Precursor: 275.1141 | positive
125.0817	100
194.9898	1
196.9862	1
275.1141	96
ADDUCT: [M+H]+
FORMULA: C13H14N4O3
RDBE: 9
SMILES: COc1ccc(O)c(C(=O)N2CCn3cnnc3C2)c1
INSTRUMENT: Orbitrap ID-X
COLLISION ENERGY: NCE 15
